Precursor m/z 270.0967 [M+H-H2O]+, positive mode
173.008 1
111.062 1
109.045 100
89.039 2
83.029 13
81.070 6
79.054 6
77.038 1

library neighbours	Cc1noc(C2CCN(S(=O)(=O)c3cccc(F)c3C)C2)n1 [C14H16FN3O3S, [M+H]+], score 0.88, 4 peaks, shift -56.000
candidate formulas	C13H18FNO3S (+2.9 ppm), C7H19FN5O2PS (+6.5 ppm), C16H17NO2S (+6.9 ppm); 29 CHNOPSFCl formulas within 10 ppm
formula	C13H18FNO3S
precursor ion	C13H17FNO2S+
fragments	109.045 C7H6F+, 81.070 C6H9+, 79.054 C6H7+
diagnostic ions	109.045 = fluorobenzyl
smiles	Cc1cc(F)cc(S(=O)(=O)NCC2CCCC2O)c1
instrument	Bruker timsTOF Pro 2
collision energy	40 eV
ccs	162.3
